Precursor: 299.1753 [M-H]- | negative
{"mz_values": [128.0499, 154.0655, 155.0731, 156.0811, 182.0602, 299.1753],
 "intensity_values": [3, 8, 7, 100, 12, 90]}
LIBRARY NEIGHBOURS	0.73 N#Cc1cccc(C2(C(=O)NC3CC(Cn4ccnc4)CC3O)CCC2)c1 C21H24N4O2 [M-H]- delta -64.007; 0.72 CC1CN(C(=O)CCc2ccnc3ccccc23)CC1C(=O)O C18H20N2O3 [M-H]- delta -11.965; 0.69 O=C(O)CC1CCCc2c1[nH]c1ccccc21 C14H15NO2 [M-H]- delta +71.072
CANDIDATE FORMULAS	C11H21FN8O (+1.1 ppm), C13H25ClN6 (-1.2 ppm), C8H22F2N8O2 (-2.7 ppm), C18H24N2O2 (-4.0 ppm), C14H20N8 (+4.9 ppm); 10 CHNOPSFCl formulas within 5 ppm
FORMULA	C18H24N2O2
RDBE	8
SMILES	CC(C)OCCCN1C(=O)CCC1c1c[nH]c2ccccc12
INSTRUMENT	Orbitrap ID-X, MSn scans merged into one pseudo-MS2
COLLISION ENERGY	stepped or merged NCE 20/40/45/60
